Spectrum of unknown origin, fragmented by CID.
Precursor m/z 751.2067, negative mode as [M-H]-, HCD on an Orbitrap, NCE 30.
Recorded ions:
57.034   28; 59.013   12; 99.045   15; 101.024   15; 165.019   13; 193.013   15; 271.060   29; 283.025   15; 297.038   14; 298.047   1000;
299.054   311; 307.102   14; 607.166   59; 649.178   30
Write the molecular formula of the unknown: C34H40O19. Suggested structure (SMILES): COc1cc(O)c2c(=O)c(OC3OC(COC(=O)CC(C)(O)CC(=O)O)C(OC4OC(C)C(O)C(O)C4O)C(O)C3O)c(-c3ccc(O)cc3)oc2c1.
